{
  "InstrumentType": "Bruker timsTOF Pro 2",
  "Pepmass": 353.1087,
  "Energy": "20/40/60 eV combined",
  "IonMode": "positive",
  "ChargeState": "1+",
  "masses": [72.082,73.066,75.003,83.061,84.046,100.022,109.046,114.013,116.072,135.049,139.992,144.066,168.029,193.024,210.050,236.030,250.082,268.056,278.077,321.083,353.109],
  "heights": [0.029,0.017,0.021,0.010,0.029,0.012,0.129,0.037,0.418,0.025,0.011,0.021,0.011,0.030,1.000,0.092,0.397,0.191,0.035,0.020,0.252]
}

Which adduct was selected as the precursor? [M+H]+
Formula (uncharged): C15H17FN4O3S
Which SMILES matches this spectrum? COC(=O)NC(C)(C)C(=O)Nc1nnc(Cc2cccc(F)c2)s1
Chemical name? methyl N-[1-({5-[(3-fluorophenyl)methyl]-1,3,4-thiadiazol-2-yl}carbamoyl)-1-methylethyl]carbamate
